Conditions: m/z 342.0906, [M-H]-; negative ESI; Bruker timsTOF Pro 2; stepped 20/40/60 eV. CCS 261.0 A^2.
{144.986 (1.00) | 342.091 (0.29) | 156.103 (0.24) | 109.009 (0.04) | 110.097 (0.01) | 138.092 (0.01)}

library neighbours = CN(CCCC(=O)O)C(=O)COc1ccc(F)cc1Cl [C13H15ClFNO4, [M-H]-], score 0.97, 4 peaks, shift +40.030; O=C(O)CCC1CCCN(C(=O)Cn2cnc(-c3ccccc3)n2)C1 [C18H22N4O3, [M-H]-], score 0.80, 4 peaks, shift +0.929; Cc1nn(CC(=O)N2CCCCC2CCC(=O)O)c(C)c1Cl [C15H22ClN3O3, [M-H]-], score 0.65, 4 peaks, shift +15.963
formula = C16H19ClFNO4
smiles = O=C(O)CCC1CCCCN1C(=O)COc1ccc(F)cc1Cl
